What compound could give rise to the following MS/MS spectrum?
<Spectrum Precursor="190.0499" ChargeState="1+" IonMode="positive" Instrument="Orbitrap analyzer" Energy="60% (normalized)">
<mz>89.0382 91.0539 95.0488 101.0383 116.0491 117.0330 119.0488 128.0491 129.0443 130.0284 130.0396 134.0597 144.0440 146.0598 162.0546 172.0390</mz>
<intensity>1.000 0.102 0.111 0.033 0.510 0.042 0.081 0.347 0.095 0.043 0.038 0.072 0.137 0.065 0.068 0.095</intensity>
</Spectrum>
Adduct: [M+H]+
Identify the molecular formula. C10H7NO3
Structure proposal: c1ccc2c(C(=O)O)c[nH]c(=O)c2c1
